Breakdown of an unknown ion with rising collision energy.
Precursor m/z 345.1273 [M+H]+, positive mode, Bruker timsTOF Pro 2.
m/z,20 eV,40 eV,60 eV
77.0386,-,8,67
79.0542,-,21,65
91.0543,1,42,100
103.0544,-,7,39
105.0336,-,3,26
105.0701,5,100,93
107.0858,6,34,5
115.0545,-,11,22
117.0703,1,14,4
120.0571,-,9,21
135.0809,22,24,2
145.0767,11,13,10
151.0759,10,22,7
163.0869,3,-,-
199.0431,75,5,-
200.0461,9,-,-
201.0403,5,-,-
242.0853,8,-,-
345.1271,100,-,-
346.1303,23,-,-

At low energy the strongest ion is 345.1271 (C18H21N2O3S+), but at high energy 91.0543 (C7H7+) outgrows it.
Assign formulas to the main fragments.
199.0431 C9H11O3S+; 145.0767 C9H9N2+; 135.0809 C9H11O+; 120.0571 C8H8O+; 117.0703 C9H9+; 115.0545 C9H7+; 107.0858 C8H11+; 105.0701 C8H9+
Candidate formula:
C18H20N2O3S
Predicted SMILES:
COc1ccc(S(=O)(=O)N2CCN=C2c2ccccc2)c(C)c1C
